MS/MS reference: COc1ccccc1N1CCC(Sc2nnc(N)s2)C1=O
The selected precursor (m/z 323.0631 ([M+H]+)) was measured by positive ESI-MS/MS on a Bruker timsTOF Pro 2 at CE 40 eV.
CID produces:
102.0129 <84> [C2H4N3S+]
120.0452 <56> [C7H6NO+]
121.0528 <130>
123.0686 <20>
126.0128 <25>
134.0603 <20> [C8H8NO+]
136.0764 <999> [C8H10NO+]
160.0763 <121> [C10H10NO+]
162.0919 <32> [C10H12NO+]
188.0715 <41> [C11H10NO2+]
222.0591 <209> [C11H12NO2S+]
